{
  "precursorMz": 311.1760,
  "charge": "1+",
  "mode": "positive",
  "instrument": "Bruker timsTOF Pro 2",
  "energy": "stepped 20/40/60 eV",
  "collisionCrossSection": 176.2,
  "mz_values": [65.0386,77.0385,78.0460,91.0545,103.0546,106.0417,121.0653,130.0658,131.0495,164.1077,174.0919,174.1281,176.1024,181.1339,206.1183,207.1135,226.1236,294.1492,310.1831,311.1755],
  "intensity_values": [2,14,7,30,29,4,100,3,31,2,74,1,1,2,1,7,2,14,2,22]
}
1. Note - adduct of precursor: [M+H]+
2. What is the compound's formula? C19H22N2O2
3. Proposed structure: COc1cccc(CN2CCNC(=O)CC2c2ccccc2)c1
